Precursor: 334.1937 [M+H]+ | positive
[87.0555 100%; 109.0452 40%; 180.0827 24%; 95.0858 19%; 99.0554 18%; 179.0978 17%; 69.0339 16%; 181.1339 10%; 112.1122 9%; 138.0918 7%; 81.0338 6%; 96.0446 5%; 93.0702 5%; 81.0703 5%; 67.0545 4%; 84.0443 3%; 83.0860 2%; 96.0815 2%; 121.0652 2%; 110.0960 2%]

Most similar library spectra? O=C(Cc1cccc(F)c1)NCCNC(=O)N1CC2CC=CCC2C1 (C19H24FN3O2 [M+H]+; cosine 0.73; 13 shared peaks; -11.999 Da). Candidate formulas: C13H27F4N3S (+0.7 ppm), C20H28ClNO (+1.4 ppm), C12H26F3N3O4 (-3.4 ppm), C18H24FN3O2 (+3.5 ppm), C13H25ClFN7 (+6.1 ppm); 27 CHNOPSFCl formulas within 10 ppm. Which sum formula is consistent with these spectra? C18H24FN3O2. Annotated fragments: 180.0827 C10H11FNO+; 109.0452 C7H6F+; 99.0554 C4H7N2O+; 95.0858 C7H11+; 87.0555 C3H7N2O+. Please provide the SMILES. CC1(C)C2CN(C(=O)NCCNC(=O)Cc3cccc(F)c3)CC21. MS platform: Bruker timsTOF Pro 2. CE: 40 eV. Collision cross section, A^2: 187.3.
